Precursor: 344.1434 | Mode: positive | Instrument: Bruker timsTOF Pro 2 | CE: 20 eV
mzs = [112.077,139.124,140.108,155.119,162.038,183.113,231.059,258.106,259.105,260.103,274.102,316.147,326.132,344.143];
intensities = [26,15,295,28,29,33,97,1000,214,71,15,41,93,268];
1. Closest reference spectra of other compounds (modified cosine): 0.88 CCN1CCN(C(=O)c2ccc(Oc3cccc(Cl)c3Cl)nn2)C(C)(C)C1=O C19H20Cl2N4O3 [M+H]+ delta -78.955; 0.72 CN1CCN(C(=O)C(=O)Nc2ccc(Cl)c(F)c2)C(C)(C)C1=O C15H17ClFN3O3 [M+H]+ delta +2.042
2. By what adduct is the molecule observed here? [M+H]+
3. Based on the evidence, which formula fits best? C18H21N3O2S
4. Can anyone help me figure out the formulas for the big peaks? 326.132 C18H20N3OS+, 316.147 C17H22N3OS+, 258.106 C14H16N3S+, 231.059 C12H11N2OS+, 140.108 C8H14NO+
5. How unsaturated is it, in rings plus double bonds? 10
6. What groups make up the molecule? amide, lactam, benzene ring, piperazine, thiazole
7. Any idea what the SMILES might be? CCN1CCN(C(=O)c2nc(-c3ccccc3)cs2)C(C)(C)C1=O
8. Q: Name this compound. 1-ethyl-3,3-dimethyl-4-(4-phenyl-1,3-thiazole-2-carbonyl)piperazin-2-one
